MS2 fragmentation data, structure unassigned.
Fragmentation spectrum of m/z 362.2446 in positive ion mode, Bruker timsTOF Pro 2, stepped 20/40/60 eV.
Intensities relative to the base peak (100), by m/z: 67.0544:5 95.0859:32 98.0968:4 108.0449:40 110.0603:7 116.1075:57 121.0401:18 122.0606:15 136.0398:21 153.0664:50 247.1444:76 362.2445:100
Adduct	[M+H]+
Formula	C20H31N3O3
Groups	amide, tertiary amine, pyridine, morpholine
Smiles	Cn1c(C(=O)NCC2(N3CCOC(C)(C)C3)CCCCC2)cccc1=O
